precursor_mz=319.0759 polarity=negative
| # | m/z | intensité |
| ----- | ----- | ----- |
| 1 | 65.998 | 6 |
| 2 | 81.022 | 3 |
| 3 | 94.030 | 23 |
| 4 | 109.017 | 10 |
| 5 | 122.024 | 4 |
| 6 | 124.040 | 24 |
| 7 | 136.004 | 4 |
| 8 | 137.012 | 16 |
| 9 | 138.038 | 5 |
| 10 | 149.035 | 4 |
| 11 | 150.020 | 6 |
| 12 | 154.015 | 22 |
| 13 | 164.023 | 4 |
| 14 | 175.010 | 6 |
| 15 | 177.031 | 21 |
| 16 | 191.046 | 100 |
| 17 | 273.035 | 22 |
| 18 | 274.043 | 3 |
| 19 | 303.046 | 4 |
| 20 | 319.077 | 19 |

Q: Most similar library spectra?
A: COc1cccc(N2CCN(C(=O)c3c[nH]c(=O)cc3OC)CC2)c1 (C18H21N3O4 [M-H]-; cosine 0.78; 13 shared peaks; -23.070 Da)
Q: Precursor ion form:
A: [M-H]-
Q: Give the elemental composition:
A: C15H16N2O4S
Q: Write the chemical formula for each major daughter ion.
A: 191.046 C9H7N2O3-, 124.040 C6H6NO2-, 94.030 C5H4NO-
Q: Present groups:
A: amide, methoxy, pyridine, morpholine, thiophene
Q: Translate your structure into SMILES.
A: C1COC(c2ccsc2)CN1C(=O)c1c[nH]c(=O)cc1OC
Q: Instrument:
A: Orbitrap ID-X
Q: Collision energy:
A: 45% (normalized)
